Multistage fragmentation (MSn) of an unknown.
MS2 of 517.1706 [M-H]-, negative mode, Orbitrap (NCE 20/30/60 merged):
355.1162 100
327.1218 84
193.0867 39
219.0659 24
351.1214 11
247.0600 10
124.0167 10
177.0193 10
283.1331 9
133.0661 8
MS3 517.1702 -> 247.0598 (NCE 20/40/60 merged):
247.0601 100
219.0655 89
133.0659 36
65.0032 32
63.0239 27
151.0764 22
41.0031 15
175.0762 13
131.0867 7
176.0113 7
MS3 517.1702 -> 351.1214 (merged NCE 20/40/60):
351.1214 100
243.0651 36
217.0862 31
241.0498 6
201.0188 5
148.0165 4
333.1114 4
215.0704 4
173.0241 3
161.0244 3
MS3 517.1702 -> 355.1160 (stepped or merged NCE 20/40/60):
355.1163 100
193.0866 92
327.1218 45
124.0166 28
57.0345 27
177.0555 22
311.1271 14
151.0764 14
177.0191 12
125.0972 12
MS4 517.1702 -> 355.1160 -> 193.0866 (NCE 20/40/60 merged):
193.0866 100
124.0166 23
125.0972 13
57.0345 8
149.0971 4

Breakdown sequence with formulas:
C26H29O11- -(C13H18O6)-> C13H11O5-
C26H29O11- -(C5H10O6)-> C21H19O5-
C26H29O11- -(C6H10O5)-> C20H19O6- -(C9H6O3)-> C11H13O3-
formula	C26H30O11
smiles	CC(C)=CCc1c(OC2OC(CO)C(O)C(O)C2O)cc(O)c2c1OC(c1ccc(O)cc1)C(O)C2=O
name	Phellamurin
